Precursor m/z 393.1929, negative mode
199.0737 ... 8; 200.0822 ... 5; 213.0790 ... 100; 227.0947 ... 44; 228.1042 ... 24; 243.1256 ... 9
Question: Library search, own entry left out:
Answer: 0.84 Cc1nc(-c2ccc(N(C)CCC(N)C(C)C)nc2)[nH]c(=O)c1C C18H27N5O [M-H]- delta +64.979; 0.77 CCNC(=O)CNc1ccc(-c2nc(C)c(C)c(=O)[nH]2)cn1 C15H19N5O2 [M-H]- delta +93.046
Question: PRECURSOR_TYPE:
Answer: [M-H]-
Question: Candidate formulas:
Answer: C22H26N4O3 (-0.8 ppm), C21H34Cl2F2 (-1.0 ppm), C19H36Cl2N2S (+6.5 ppm); 74 CHNOPSFCl formulas within 10 ppm
Question: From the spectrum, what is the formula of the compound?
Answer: C22H26N4O3
Question: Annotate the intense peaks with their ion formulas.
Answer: 243.1256 C13H15N4O-, 227.0947 C12H11N4O-, 213.0790 C11H9N4O-, 200.0822 C11H10N3O-
Question: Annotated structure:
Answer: Cc1cc(OC)c(OC)cc1CN(C)c1ccc(-c2nc(C)c(C)c(=O)[nH]2)cn1
Question: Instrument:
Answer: Bruker timsTOF Pro 2
Question: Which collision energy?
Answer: 40 eV
Question: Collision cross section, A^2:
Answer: 211.1
